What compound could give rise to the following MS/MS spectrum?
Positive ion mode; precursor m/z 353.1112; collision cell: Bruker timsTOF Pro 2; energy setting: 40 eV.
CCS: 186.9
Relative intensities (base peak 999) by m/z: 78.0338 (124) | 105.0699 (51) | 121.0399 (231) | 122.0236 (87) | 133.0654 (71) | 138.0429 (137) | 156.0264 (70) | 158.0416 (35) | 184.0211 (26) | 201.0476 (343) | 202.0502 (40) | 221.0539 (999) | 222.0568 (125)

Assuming [M+H]+, subtracting the adduct gives 353.1112 - 1.0073 = 352.1039 Da for the neutral.
Mass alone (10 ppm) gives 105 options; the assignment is C17H15F3N2O3, error +1.3 ppm, RDBE 10.
Proposed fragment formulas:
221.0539 C8H8F3N2O2+, loss of C9H8O
158.0416 C7H6F2NO+, loss of C10H10FNO2
138.0429 C6H6N2O2+, loss of C11H10F3O
122.0236 C6H4NO2+, loss of C11H12F3NO
121.0399 C6H5N2O+, loss of C11H11F3O2
105.0699 C8H9+, loss of C9H7F3N2O3
78.0338 C5H4N+, loss of C12H12F3NO3
Substructures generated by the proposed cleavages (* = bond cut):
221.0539 *NC(=O)c1ccc(OCC(F)(F)F)nc1
138.0429 *NC(=O)c1ccc(O*)nc1
122.0236 *Oc1ccc(C(*)=O)cn1
121.0399 *NC(=O)c1ccc(*)nc1
Structure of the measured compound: N-(3,4-dihydro-2H-1-benzopyran-4-yl)-6-(2,2,2-trifluoroethoxy)pyridine-3-carboxamide, C17H15F3N2O3, O=C(NC1CCOc2ccccc21)c1ccc(OCC(F)(F)F)nc1.
